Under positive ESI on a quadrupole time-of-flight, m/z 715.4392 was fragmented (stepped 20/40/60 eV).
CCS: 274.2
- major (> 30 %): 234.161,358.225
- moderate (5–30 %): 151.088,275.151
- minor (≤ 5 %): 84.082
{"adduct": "[2M+H]+", "formula": "C19H27N5O2", "diagnostic_ions": "84.082 = tetrahydropyridinium (piperidine type)", "smiles": "CC(C)(C)c1cc(C(=O)N2CCCCC2c2nnc(C3CCC3)o2)[nH]n1"}
